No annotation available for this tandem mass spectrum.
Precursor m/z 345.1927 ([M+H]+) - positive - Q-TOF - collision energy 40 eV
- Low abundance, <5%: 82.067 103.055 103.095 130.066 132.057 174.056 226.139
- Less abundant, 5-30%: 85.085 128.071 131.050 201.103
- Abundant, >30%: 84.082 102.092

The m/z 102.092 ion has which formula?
C5H12NO+
Any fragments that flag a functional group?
84.082 = tetrahydropyridinium (piperidine type)
Q: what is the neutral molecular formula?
C18H24N4O3
What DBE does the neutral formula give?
9
SMILES:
CCc1noc(-c2ccc(CCNC(=O)N3CCCC(O)C3)cc2)n1
